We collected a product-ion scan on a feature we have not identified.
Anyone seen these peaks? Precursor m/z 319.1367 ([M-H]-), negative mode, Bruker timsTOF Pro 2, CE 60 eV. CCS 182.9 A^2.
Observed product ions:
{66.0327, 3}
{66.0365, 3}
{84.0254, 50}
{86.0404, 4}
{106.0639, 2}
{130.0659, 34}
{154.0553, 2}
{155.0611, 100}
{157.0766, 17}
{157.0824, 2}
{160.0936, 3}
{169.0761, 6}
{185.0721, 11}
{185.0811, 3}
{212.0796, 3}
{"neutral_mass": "320.1449", "precursor_ion": "C16H17F2N4O-", "fragments": "157.0766 C10H9N2-, 155.0611 C10H7N2-, 84.0254 C4H3FN-", "formula": "C16H18F2N4O", "rdbe": "9", "groups": "urea, benzene ring, pyrrolidine, pyrazole", "smiles": "Cc1ccc(-n2cc(NC(=O)N3CCC(F)(F)C3)cn2)c(C)c1", "name": "N-[1-(2,4-dimethylphenyl)-1H-pyrazol-4-yl]-3,3-difluoropyrrolidine-1-carboxamide"}
